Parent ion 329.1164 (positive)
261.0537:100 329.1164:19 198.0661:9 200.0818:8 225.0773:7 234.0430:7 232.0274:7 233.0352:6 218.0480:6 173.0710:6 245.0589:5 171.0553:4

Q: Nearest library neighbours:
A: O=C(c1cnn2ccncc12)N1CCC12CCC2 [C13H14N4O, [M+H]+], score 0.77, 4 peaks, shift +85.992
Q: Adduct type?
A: [M+H]+
Q: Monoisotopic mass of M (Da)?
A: 328.1091
Q: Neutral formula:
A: C17H17ClN4O
Q: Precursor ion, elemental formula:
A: C17H18ClN4O+
Q: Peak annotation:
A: 261.0537 C12H10ClN4O+, 200.0818 C11H10N3O+, 198.0661 C11H8N3O+
Q: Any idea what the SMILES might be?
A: CN1C(=O)c2ccccc2N(C2CCCC2)c2nc(Cl)ncc21
Q: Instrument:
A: Orbitrap ID-X, MSn scans merged into one pseudo-MS2
Q: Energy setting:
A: NCE 20/30/40/60 merged
